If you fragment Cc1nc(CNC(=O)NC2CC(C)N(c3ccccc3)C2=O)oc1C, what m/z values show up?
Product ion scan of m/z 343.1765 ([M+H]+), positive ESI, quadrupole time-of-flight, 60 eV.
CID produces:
Intense [> 30 %]: 110.061 120.082
Moderate [5–30 %]: 77.040 118.066
Faint [≤ 5 %]: 103.055 104.050 130.066 146.097 174.092
Ion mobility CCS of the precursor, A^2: 177.6
